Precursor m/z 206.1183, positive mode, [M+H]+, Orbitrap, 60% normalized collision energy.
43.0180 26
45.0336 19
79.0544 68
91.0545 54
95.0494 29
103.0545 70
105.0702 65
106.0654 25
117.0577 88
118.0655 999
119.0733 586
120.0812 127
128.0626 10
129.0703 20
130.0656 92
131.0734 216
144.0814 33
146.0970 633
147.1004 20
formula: C12H15NO2
rdbe: 6
smiles: CC(CC(=O)O)N1CCc2ccccc21
